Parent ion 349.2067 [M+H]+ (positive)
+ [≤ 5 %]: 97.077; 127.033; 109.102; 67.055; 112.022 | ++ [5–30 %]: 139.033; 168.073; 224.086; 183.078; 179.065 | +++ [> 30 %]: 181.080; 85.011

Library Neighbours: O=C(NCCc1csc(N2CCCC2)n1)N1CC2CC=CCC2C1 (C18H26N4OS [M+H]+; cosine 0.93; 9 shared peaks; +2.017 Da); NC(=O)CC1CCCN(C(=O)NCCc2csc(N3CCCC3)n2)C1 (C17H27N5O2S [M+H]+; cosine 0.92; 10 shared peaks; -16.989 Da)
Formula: C18H28N4OS
Fragments: 224.086 C10H14N3OS+; 181.080 C9H13N2S+; 179.065 C9H11N2S+; 168.073 C8H12N2S+; 139.033 C6H7N2S+; 127.033 C5H7N2S+; 109.102 C8H13+; 97.077 C5H9N2+
Smiles: n1c(CCNC(=O)N2CCC3CCCCC32)csc1N1CCCC1
Instrument: Bruker timsTOF Pro 2
Collision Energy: 60 eV
Ccs: 186.8
